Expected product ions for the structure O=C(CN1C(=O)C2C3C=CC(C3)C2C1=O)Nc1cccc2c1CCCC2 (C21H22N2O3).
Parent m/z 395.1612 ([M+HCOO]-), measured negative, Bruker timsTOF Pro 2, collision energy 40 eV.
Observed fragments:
82.030 4
96.011 8
158.061 6
176.073 6
184.078 6
186.092 5
283.110 100
349.158 11
350.156 6
